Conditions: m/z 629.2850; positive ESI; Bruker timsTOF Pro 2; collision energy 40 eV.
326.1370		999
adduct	[2M+Na]+
formula	C17H21NO4
